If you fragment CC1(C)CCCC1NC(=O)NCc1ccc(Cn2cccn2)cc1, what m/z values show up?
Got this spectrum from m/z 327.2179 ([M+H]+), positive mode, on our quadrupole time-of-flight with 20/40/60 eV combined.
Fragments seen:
mz_array = [77.0392,91.0548,93.0705,97.1016,103.0547,114.1282,120.0814,146.0607,163.0879,259.1812,327.2184]
intensity_array = [6,10,15,3,2,3,43,5,7,100,5]
annotation = ["C6H5+","C7H7+","C7H9+","C7H13+","C8H7+","C7H16N+","C8H10N+","C9H8NO+","C9H11N2O+","C16H23N2O+","C19H27N4O+"]
